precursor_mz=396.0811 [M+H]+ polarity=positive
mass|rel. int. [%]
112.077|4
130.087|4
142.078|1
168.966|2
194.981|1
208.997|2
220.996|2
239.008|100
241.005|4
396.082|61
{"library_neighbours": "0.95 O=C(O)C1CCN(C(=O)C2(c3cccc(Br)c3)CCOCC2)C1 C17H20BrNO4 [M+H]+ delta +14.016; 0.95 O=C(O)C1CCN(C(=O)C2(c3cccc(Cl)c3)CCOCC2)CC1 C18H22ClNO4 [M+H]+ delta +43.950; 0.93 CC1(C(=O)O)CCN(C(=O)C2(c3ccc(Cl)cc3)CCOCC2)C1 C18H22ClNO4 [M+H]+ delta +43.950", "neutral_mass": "395.0732", "formula": "C18H22BrNO4", "fragments": "239.008 C11H12BrO+, 130.087 C6H12NO2+, 112.077 C6H10NO+", "rdbe": "8", "smiles": "C1COCCC1(C(=O)N1CCC(C(=O)O)CC1)c1cccc(Br)c1", "instrument": "Bruker timsTOF Pro 2", "collision_energy": "20 eV", "ccs": "179.4"}
